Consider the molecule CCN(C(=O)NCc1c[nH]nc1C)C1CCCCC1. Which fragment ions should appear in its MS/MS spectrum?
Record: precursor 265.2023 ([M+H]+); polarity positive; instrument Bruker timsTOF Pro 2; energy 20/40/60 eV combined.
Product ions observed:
high at m/z 154.123 [C9H16NO+] 83.062 [C4H7N2+] 183.150 [C10H19N2O+] 126.129 [C8H16N+] 95.062 [C5H7N2+] 83.087 [C6H11+].
mid at m/z 171.150 [C9H19N2O+] 112.113 [C7H14N+].
CCS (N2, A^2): 167.4
